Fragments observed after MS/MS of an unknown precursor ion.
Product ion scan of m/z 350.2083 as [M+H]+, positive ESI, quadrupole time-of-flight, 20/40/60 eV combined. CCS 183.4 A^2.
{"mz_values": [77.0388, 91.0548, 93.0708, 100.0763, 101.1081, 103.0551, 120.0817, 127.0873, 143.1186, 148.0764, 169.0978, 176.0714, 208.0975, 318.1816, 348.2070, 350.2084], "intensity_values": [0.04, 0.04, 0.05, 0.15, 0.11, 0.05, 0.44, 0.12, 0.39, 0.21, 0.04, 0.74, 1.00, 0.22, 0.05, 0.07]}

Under [M+H]+, neutral M equals 350.2083 - 1.0073 = 349.2010 Da.
Entry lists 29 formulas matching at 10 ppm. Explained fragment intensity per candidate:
C11H27N9O2S +0.5 ppm, 71%
C18H27N3O4 +2.5 ppm, 99%
C16H24FN7O -4.6 ppm, 93%
C13H25F2N7O2 -7.9 ppm, 85%
The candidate C18H27N3O4 wins on explained fragment intensity; error +2.5 ppm, RDBE 7.
Interpreting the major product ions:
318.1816 C17H24N3O3+, loss of methanol (CH4O)
208.0975 C11H14NO3+, loss of C7H14N2O
176.0714 C10H10NO2+, loss of C8H18N2O2
148.0764 C9H10NO+, loss of C9H18N2O3
143.1186 C7H15N2O+, loss of C11H13NO3
127.0873 C6H11N2O+, loss of C12H17NO3
120.0817 C8H10N+, loss of C10H18N2O4
101.1081 C5H13N2+, loss of C13H15NO4
100.0763 C5H10NO+, loss of C13H18N2O3
The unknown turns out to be methyl 5-(4-acetyl-1,4-diazepane-1-carbonyl)-2-methyl-4-propyl-1H-pyrrole-3-carboxylate; its formula is C18H27N3O4 and its SMILES is C(CC)c1c(C(=O)N2CCCN(C(C)=O)CC2)[nH]c(C)c1C(=O)OC.
